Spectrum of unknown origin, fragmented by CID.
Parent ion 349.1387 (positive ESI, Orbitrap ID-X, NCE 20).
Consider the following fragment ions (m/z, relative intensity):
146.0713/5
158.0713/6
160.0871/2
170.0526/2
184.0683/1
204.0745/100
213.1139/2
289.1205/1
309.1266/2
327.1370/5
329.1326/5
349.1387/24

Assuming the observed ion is [M+H]+, M is 349.1387 - 1.0073 = 348.1314 Da.
Within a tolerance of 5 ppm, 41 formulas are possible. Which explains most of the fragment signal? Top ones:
C11H21FN8S2 -0.1 ppm, 89%
C16H15F3N6 +1.1 ppm, 94%
C13H16F4N6O -2.2 ppm, 93%
Taking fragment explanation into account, C16H15F3N6 ranks highest (+1.1 ppm; RDBE 11).
Which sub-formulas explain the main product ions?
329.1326 C16H15F2N6+, loss of hydrogen fluoride (FH)
204.0745 C8H9F3N3+, loss of C8H7N3
158.0713 C9H8N3+, loss of C7H8F3N3
146.0713 C8H8N3+, loss of C8H8F3N3
Suggested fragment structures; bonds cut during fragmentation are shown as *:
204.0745 *CN1CCn2nc(C(F)(F)F)cc2C1
158.0713 *Cc1nncn1-c1ccccc1
146.0713 *c1nncn1-c1ccccc1
Compound: n1cn(-c2ccccc2)c(CN2CCn3nc(C(F)(F)F)cc3C2)n1; Formula: C16H15F3N6
